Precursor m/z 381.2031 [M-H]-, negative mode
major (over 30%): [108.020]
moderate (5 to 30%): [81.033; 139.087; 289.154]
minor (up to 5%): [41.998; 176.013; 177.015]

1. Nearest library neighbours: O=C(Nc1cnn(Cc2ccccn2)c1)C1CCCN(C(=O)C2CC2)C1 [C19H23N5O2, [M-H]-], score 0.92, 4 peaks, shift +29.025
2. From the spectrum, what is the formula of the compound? C20H26N6O2
3. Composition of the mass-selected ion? C20H25N6O2-
4. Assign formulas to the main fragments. 289.154 C14H19N5O2-, 139.087 C7H11N2O-, 108.020 C4H2N3O-
5. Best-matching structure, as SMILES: O=C(Nc1cnn(Cc2ccncc2)c1)C1CCCN(C(=O)N2CCCC2)C1
6. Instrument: Orbitrap ID-X
7. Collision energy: NCE 45
